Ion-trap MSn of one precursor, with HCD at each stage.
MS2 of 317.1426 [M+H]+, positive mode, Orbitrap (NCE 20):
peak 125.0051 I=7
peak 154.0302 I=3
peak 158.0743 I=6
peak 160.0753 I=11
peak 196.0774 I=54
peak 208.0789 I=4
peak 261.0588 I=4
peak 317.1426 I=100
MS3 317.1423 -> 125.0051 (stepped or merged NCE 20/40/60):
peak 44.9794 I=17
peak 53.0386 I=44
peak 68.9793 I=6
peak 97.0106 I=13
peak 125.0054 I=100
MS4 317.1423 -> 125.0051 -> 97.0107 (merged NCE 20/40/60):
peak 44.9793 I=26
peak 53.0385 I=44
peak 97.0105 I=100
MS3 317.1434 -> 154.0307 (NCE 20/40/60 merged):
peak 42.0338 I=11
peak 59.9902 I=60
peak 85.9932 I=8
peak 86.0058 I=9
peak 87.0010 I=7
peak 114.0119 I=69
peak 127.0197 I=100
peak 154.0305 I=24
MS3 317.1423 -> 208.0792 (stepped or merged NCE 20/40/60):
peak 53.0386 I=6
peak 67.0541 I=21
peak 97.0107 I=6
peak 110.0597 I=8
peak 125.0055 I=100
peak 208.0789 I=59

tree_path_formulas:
C16H21N4OS+ -(C11H15O)-> C5H6N4S+
FORMULA: C16H20N4OS
SMILES: CCCCc1nnc2sc(COc3ccc(C)c(C)c3)nn12
